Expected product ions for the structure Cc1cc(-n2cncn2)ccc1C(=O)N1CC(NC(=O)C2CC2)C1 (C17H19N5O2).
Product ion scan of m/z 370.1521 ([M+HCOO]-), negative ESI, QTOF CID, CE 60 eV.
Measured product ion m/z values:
strong (>30%): 68.0257 84.0460 130.0539 131.0608 158.0723
medium (5-30%): 83.0504 110.0611 157.0638
weak (<5%): 106.0660 108.0460 132.0597 200.0840 227.0925
CCS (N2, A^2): 196.3
